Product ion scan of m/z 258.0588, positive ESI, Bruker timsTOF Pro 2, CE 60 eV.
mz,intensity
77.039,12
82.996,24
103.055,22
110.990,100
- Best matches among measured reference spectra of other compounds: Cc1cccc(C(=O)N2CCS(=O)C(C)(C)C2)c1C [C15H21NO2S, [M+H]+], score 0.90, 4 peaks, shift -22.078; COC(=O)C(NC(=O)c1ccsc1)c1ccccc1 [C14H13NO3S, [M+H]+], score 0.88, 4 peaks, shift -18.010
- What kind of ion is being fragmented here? [M+H-H2O]+
- Provide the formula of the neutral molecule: C14H13NO3S
- Precursor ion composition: C14H12NO2S+
- Annotate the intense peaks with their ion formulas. 110.990 C5H3OS+; 103.055 C8H7+; 82.996 C4H3S+
- Which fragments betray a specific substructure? 77.039 = phenyl
- What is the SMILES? O=C(NCC(C(=O)O)c1ccccc1)c1cccs1
